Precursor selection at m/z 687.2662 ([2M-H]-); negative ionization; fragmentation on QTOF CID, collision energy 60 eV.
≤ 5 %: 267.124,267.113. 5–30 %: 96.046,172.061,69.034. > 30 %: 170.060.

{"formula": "C18H20N2O5", "smiles": "COCC(NC(=O)CCNC(=O)c1ccc2ccccc2c1)C(=O)O"}
